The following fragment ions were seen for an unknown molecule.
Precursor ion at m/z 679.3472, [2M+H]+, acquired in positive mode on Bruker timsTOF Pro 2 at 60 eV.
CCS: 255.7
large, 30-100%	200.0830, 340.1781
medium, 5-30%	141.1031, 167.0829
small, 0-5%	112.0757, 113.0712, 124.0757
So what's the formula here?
C18H21N5O2
Annotated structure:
Cn1ncc(NC(=O)N2CCC3(CNC(=O)C3)C2)c1-c1ccccc1
